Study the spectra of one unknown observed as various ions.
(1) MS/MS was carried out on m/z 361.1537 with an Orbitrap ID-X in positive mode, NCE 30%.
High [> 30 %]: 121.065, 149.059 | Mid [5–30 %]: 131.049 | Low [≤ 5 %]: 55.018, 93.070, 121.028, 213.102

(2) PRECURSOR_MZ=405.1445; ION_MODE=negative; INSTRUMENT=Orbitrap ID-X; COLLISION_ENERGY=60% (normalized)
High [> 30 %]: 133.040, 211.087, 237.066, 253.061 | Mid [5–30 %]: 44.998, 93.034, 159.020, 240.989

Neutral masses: 360.1464 from 361.1537 as [M+H]+; 360.1463 from 405.1445 as [M+HCOO]-.
- State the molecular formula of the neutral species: C22H20N2O3
- Annotate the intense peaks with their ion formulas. from the [M+HCOO]- precursor, 253.061 C14H9N2O3-, 237.066 C14H9N2O2-, 211.087 C13H11N2O-, 133.040 C7H5N2O-, 93.034 C6H5O-
- Structure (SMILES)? CCOc1ccccc1C(=O)Nc1cccc(NC(=O)c2ccccc2)c1
